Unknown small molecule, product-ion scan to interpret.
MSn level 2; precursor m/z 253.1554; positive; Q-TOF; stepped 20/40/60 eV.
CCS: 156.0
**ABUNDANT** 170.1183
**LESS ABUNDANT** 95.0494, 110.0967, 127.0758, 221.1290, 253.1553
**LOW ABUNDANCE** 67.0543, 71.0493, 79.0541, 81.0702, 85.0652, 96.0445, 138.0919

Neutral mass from [M+H]+: 253.1554 - 1.0073 = 252.1481 Da.
Against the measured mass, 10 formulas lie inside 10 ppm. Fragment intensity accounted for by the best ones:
C13H20N2O3 +2.9 ppm, 100%
C11H17FN6 -6.9 ppm, 9%
C7H21N6O2P +7.0 ppm, 25%
Assigned: C13H20N2O3; ppm error +2.9; rings + double bonds 5.
Main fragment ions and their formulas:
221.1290 C12H17N2O2+, loss of methanol (CH4O)
170.1183 C9H16NO2+, loss of C4H5NO
127.0758 C7H11O2+, loss of C6H10N2O
110.0967 C7H12N+, loss of C6H9NO3
95.0494 C6H7O+, loss of C7H14N2O2
Result: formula C13H20N2O3, SMILES COC(=O)C1CCN(Cc2ncc(C)o2)CC1C
